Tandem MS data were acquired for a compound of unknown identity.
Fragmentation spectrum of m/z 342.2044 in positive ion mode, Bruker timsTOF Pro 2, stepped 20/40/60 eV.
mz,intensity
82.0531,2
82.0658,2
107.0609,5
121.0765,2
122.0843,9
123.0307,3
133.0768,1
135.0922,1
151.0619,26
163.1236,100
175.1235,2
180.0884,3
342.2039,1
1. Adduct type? [M+H]+
2. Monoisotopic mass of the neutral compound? 341.1964
3. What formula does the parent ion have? C17H24N7O+
4. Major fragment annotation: 163.1236 C10H15N2+; 151.0619 C6H7N4O+; 122.0843 C7H10N2+
5. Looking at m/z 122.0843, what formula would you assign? C7H10N2+
6. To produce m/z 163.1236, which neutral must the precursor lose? C7H9N5O
7. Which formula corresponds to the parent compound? C17H23N7O
8. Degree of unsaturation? 10
9. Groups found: amide; imidazole
10. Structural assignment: CC1(C)CN(C(=O)c2nc3n(n2)CCCN3)C1c1nccn1C1CC1
